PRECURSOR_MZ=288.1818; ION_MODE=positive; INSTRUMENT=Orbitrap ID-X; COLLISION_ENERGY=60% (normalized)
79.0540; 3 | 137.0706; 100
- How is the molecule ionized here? [M+H]+
- Formula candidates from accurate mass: C15H21N5O (-0.3 ppm), C7H23ClFN9 (-1.3 ppm), C10H21F4N5 (+4.2 ppm), C14H25NO5 (+4.4 ppm); 6 CHNOPSFCl formulas within 5 ppm
- From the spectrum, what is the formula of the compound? C15H21N5O
- Report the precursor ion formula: C15H22N5O+
- What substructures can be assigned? amide; pyridine; pyrazole
- Propose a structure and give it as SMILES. Cc1nn(C)c(C)c1C(=O)NCc1cccc(N(C)C)n1
